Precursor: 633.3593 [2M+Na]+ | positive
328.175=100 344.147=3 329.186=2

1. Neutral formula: C15H23N5O2
2. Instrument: Bruker timsTOF Pro 2
3. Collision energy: 40 eV
4. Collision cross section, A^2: 245.6
